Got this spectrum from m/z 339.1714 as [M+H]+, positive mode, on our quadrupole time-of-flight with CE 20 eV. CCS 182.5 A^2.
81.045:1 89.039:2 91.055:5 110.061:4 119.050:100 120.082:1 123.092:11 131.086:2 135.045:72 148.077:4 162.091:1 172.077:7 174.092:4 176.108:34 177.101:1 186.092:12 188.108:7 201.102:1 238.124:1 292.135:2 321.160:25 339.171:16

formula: C20H22N2O3
fragments: 321.160 C20H21N2O2+; 186.092 C12H12NO+; 176.108 C11H14NO+; 135.045 C8H7O2+; 119.050 C8H7O+
neutral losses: H2O (water) to 321.160
rdbe: 11
smiles: CN1C(=O)CC(CNC(=O)c2cccc(CO)c2)C1c1ccccc1
